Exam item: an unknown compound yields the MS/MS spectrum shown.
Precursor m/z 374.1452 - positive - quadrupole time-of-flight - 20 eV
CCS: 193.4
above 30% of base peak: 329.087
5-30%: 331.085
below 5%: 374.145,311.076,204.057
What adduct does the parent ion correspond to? [M+H]+
Which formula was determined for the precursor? C18H21FN5OS+
Top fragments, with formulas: 329.087 C16H14FN4OS+; 311.076 C16H12FN4S+
Interpret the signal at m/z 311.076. C16H12FN4S+
Which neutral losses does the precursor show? C2H7N (dimethylamine or ethylamine) to 329.087
Formula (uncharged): C18H20FN5OS
Structure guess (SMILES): Cc1nc(C(=O)NCC(c2cccs2)N(C)C)nn1-c1ccc(F)cc1
